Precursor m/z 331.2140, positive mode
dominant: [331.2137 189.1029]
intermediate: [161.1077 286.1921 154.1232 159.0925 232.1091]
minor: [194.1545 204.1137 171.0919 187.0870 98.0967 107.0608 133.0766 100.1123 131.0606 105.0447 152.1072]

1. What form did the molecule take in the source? [M+H]+
2. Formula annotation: C18H26N4O2
3. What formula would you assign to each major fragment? 286.1921 C17H24N3O+, 232.1091 C12H14N3O2+, 204.1137 C11H14N3O+, 194.1545 C12H20NO+, 189.1029 C11H13N2O+, 161.1077 C10H13N2+, 159.0925 C10H11N2+, 154.1232 C9H16NO+
4. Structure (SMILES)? C1CC(C(=O)N2CCCC(C)C2)CCN1c1ccnc(C(N)=O)c1
5. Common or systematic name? 4-[4-(3-methylpiperidine-1-carbonyl)piperidin-1-yl]pyridine-2-carboxamide
6. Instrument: Bruker timsTOF Pro 2
7. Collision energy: 20/40/60 eV combined
8. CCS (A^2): 186.4
